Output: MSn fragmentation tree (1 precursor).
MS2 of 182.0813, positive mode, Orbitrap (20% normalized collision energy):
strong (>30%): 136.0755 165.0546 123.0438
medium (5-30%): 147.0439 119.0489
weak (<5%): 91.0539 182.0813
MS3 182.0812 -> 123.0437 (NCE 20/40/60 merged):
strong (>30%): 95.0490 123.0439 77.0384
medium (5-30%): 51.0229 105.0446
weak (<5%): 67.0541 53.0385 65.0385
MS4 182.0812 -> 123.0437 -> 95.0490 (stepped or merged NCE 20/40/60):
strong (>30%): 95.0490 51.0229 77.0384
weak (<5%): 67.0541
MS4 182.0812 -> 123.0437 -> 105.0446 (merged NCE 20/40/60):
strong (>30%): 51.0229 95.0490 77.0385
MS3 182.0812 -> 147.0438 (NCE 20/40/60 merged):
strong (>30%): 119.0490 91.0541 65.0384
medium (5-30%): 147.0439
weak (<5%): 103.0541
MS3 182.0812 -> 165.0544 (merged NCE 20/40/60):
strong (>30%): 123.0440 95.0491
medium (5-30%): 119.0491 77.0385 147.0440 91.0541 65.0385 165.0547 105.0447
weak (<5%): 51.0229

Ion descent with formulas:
C9H12NO3+ -(C2H5NO)-> C7H7O2+ -(CO)-> C6H7O+
C9H12NO3+ -(H5NO)-> C9H7O2+
C9H12NO3+ -(H3N)-> C9H9O3+
adduct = [M+H]+
formula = C9H11NO3
class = Carboxylic acids and derivatives / Amino acids, peptides, and analogues
smiles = NC(Cc1ccc(O)cc1)C(=O)O
name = L-tyrosine
